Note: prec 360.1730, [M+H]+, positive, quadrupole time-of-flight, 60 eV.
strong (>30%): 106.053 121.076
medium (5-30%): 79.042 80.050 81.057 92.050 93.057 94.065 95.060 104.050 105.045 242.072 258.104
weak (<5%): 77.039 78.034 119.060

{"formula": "C19H22FN3O3", "smiles": "CN(C)c1ccnc(C(=O)Nc2cc(F)ccc2OCC2CCCO2)c1"}
